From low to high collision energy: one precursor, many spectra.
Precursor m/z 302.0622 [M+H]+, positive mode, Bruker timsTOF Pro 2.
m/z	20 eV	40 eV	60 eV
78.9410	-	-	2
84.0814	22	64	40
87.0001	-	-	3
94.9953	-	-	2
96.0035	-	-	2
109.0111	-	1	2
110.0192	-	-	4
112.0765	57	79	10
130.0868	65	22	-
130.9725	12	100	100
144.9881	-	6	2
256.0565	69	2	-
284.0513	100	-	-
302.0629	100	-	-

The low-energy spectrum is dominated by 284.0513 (C13H15ClNO2S+), the high-energy spectrum by 130.9725 (C5H4ClS+).
1. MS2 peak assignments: 284.0513 C13H15ClNO2S+, 256.0565 C12H15ClNOS+, 130.9725 C5H4ClS+, 130.0868 C6H12NO2+, 112.0765 C6H10NO+, 84.0814 C5H10N+
2. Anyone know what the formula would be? C13H16ClNO3S
3. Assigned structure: O=C(O)C1CCCN(C(=O)CCc2cc(Cl)cs2)C1
